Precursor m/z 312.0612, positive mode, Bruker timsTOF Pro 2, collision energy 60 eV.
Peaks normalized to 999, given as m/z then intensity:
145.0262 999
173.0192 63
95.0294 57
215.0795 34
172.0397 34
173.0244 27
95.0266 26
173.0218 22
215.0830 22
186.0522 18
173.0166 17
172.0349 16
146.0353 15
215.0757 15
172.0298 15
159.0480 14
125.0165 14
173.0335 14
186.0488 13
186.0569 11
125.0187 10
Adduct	[M+H]+
Formula	C10H12F3N3O3S
Groups	amide; sulfonamide; benzene ring; trifluoromethyl
Smiles	C(=O)(NCCNS(N)(=O)=O)c1ccc(C(F)(F)F)cc1
Name	N-[2-(sulfamoylamino)ethyl]-4-(trifluoromethyl)benzamide
